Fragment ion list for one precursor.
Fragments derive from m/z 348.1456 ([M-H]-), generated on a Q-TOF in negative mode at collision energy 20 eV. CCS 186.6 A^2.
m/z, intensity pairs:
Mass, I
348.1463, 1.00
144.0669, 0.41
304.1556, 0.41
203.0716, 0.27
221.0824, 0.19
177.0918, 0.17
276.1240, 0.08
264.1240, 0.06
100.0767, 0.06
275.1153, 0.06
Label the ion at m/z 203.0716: C12H11O3-
What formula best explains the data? C18H23NO6
Ring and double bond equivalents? 8
Output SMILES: CCOc1cccc2c1OCC(C(=O)N1CCOC(CC(=O)O)C1)C2
